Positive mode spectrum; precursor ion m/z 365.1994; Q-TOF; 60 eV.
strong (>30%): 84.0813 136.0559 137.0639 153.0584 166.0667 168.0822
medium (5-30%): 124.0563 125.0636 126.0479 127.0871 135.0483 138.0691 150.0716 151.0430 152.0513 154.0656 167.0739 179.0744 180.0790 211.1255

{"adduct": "[M+H]+", "candidate_formulas": "C18H25FN4O3 (+2.9 ppm), C18H28N4O2S (-3.2 ppm), C16H27F3N4S (+3.5 ppm), C16H25ClN8 (+8.4 ppm); 46 CHNOPSFCl formulas within 10 ppm", "formula": "C18H25FN4O3", "smiles": "COc1cc(N2CCN(C(=O)NC3C(=O)NCCC3C)CC2)ccc1F"}
